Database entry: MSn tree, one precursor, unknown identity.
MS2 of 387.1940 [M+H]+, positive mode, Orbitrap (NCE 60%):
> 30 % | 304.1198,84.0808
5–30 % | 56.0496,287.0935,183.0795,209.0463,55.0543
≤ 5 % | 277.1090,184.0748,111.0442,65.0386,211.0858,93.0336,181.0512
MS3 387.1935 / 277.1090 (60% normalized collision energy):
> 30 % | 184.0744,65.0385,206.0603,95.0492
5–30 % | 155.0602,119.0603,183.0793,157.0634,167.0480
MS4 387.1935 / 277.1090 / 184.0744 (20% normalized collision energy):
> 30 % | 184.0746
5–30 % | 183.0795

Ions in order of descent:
C22H23N6O+, minus C6H10N2 gives C16H13N4O+, minus C6H5O gives C10H8N4+
1. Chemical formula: C22H22N6O
2. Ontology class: Benzene and substituted derivatives / Diphenylethers
3. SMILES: Nc1ncnc2c1c(-c1ccc(Oc3ccccc3)cc1)nn2C1CCCNC1
4. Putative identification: Btk inhibitor 1
